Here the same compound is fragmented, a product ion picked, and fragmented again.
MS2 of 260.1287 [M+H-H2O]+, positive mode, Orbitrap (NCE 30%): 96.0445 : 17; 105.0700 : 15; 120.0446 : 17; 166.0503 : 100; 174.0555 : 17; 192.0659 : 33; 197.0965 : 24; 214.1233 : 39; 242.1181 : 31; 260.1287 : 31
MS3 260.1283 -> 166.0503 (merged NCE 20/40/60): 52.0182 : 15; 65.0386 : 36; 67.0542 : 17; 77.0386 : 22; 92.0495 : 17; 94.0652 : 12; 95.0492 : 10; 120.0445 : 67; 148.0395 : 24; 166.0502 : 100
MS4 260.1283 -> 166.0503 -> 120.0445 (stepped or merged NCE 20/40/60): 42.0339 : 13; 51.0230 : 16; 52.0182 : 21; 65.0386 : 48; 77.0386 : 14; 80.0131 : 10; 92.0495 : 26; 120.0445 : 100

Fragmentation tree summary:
C15H18NO3+ -(C7H10)-> C8H8NO3+ -(CH2O2)-> C7H6NO+
Formula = C15H19NO4
Class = Lipids and lipid-like molecules > Prenol lipids > Terpene lactones
Smiles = C12(CC(=O)C=C(C)C(N)=O)C(=O)OC3(C)CCC1CC32
Name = Pinthunamide
